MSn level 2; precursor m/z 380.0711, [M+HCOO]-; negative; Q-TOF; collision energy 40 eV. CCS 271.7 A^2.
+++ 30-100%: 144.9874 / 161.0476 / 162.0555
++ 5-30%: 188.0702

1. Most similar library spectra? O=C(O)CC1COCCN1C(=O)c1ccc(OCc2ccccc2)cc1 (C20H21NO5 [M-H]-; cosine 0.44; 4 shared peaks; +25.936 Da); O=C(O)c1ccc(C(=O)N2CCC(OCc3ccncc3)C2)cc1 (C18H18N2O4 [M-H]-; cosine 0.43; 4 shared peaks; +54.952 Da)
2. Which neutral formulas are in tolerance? C11H23Cl2NO4S (+1.2 ppm), C17H15ClFNO3 (+1.3 ppm), C8H20ClFN5O2PS (-5.6 ppm); 89 CHNOPSFCl formulas within 10 ppm
3. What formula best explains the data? C17H15ClFNO3
4. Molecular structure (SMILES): C1(=O)CCc2ccc(OCCOc3ccc(F)cc3Cl)cc2N1
